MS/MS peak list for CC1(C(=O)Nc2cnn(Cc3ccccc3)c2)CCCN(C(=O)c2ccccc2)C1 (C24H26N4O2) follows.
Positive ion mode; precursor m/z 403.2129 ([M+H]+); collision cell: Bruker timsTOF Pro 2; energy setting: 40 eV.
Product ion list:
Major, >30% at m/z 105.0346 [C7H5O+] 202.1236 [C13H16NO+].
Moderate, 5-30% at m/z 91.0553 [C7H7+] 77.0397 [C6H5+].
Minor, <5% at m/z 281.1772 [C17H21N4+] 252.1506 [C16H18N3+].
